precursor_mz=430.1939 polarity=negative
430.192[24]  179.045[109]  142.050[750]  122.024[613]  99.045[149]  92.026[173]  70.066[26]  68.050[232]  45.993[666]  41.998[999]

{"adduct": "[M-H]-", "formula": "C23H27F2N3O3", "fragments": "142.050 C6H8NO3-, 122.024 C6H4NO2-, 99.045 C5H7O2-, 68.050 C4H6N-, 41.998 CNO-", "diagnostic_ions": "41.998 = cyanate", "rdbe": "11", "smiles": "Fc1ccc(C(c2ccc(F)cc2)N2CCN(C(=O)NC(C(=O)O)C(C)C)CC2)cc1", "instrument": "Orbitrap ID-X, MSn scans merged into one pseudo-MS2", "collision_energy": "NCE 20/30/40/60 merged"}
